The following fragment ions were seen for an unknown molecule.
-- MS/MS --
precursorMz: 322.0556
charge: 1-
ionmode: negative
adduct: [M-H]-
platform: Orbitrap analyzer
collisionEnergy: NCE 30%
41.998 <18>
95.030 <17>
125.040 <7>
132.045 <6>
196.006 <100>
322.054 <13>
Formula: C15H14FNO4S
Smiles: Cc1ccc(S(=O)(=O)NC(=O)OCc2ccccc2F)cc1
